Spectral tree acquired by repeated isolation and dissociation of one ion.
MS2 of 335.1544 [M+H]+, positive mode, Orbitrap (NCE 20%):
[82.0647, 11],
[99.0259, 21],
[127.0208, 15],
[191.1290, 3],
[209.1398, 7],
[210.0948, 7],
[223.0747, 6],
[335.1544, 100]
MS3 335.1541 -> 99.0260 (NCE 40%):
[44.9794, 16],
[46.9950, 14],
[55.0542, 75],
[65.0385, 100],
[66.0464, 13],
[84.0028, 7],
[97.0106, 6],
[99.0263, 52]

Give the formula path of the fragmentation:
C16H23N4O2S+ -(C11H16N4O2)-> C5H7S+
{"formula": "C16H22N4O2S", "smiles": "O=C(N1CCC(n2nc(C3CC3)[nH]c2=O)CC1)C12CSC(C1)C2"}
